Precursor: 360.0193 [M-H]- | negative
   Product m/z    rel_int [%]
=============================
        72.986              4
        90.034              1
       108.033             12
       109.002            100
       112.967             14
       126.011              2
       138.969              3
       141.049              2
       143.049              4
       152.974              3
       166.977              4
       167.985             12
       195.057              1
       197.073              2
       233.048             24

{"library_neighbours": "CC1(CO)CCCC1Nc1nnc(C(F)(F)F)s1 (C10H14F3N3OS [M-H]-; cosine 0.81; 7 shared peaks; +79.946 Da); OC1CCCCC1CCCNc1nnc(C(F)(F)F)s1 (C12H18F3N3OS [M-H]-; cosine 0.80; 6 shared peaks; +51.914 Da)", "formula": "C14H11ClF3N3OS", "rdbe": "9", "smiles": "O=C(Nc1nnc(C(F)(F)F)s1)C1(Cc2ccccc2Cl)CC1", "instrument": "Bruker timsTOF Pro 2", "collision_energy": "60 eV", "ccs": "176.3"}
